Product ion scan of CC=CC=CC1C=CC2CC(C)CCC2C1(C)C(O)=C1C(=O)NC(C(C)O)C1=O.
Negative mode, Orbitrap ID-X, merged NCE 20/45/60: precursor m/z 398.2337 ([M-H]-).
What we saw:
398.2319;100 (C24H32NO4-) / 354.2049;42 / 68.9979;14 (C3HO2-) / 41.9983;12 (CNO-) / 98.0245;11 (C4H4NO2-) / 96.0088;9 (C4H2NO2-) / 310.2158;9 (C21H28NO-) / 215.1432;8 (C15H19O-) / 81.0218;8 (C4H3NO-) / 98.0007;7 (C4H2O3-) / 122.9959;5 (C5HNO3-) / 125.0116;5 (C5H3NO3-)
